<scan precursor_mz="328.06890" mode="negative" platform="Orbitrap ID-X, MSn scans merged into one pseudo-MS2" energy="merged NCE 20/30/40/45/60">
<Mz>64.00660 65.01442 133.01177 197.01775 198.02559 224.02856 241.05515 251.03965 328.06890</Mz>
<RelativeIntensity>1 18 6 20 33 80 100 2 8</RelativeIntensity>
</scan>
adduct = [M-H]-
formula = C15H15N5S2
smiles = CCNC(=S)NNc1ncnc2scc(-c3ccccc3)c12
